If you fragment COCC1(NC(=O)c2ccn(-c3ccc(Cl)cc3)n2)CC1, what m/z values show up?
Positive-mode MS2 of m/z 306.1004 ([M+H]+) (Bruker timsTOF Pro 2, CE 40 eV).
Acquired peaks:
Major, above 30% of base peak: 205.017 [C10H6ClN2O+] | Moderate, 5-30%: 142.054 | Minor, below 5%: 141.046 [C9H5N2+]
